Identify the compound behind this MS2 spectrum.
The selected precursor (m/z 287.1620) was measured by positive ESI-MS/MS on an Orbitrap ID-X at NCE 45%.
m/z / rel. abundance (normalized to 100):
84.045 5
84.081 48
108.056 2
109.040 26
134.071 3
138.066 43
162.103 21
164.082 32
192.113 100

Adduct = [M+H]+
Precursor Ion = C14H19N6O+
Fragments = 192.113 C10H14N3O+, 138.066 C6H8N3O+, 84.081 C5H10N+
Diagnostic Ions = 84.081 = tetrahydropyridinium (piperidine type)
Formula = C14H18N6O
Smiles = Cc1cc(=O)[nH]c(N2CCCC(Nc3cnccn3)C2)n1
